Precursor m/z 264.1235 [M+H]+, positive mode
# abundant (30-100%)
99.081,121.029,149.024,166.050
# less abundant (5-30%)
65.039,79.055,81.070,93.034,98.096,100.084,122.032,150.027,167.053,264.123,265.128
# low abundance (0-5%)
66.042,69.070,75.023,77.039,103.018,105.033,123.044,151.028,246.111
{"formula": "C14H17NO4", "fragments": "166.050 C8H8NO3+; 149.024 C8H5O3+; 121.029 C7H5O2+; 99.081 C6H11O+; 93.034 C6H5O+; 81.070 C6H9+; 79.055 C6H7+; 65.039 C5H5+", "rdbe": "7", "smiles": "CC1(CNC(=O)c2cccc(C(=O)O)c2)CCCO1", "instrument": "Bruker timsTOF Pro 2", "collision_energy": "stepped 20/40/60 eV", "ccs": "162.6"}
